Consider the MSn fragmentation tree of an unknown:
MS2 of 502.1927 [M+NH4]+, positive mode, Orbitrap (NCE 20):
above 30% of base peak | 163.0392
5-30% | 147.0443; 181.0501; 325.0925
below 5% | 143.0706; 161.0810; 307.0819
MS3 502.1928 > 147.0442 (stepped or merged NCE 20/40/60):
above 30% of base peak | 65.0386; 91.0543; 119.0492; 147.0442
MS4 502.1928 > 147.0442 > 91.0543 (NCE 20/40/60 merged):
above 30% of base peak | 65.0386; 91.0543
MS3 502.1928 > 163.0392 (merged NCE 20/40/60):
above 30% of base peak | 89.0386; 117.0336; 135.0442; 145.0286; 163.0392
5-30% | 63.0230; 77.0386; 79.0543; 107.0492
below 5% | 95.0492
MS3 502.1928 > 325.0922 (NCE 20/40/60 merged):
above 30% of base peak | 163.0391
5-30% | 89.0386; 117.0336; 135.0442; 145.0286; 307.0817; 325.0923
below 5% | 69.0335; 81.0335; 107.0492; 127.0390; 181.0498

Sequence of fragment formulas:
C22H32NO12+ -(C13H25NO10)-> C9H7O2+ -(C2O2)-> C7H7+
C22H32NO12+ -(C13H25NO9)-> C9H7O3+
C22H32NO12+ -(C7H15NO4)-> C15H17O8+
Neutral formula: C22H28O12
Which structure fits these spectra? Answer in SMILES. O=C(C=Cc1ccc(O)c(O)c1)OCC1OC(OCC(C)C2(O)COC(=O)C2)C(O)C(O)C1O
